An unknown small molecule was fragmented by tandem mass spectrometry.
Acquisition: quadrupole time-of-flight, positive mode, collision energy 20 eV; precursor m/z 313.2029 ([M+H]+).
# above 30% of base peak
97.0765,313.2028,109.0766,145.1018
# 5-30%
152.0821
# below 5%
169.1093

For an [M+H]+ ion, the uncharged species has mass 313.2029 - 1.0073 = 312.1956 Da.
Note: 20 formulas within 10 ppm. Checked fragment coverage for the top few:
C15H25FN4O2 -1.7 ppm, 100%
C18H24N4O +2.0 ppm, 100%
C11H21FN10 +6.9 ppm, 93%
C15H28N4OS -8.8 ppm, 100%
Result: C18H24N4O (+2.0 ppm, RDBE 9). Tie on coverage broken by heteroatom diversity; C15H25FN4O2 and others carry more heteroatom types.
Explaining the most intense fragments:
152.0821 C7H10N3O+, loss of C11H15N
145.1018 C11H13+, loss of C7H12N4O
109.0766 C6H9N2+, loss of C12H16N2O
97.0765 C5H9N2+, loss of C13H16N2O
Annotation: Cc1ccc2c(c1)C(NC(=O)NCc1cnn(C)c1C)C(C)C2, C18H24N4O
